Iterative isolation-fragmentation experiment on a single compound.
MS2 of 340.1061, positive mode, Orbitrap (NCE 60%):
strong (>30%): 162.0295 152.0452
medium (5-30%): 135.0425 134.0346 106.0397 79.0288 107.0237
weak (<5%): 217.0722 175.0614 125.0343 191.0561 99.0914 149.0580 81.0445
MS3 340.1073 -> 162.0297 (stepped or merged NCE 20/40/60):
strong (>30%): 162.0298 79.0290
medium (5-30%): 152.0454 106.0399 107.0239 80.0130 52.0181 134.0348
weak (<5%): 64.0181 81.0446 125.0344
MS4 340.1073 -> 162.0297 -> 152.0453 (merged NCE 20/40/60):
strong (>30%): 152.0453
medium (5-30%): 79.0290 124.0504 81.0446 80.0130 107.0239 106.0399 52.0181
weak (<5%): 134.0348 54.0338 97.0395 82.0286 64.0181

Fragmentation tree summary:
C13H18N5O4S+ -(C6H14N2O2S)-> C7H4N3O2+
In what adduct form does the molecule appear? [M+H]+. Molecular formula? C13H17N5O4S. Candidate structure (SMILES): C1C(C)N(S(C)(=O)=O)CCN1C(=O)c1cnc2[nH]c(=O)[nH]c2c1.
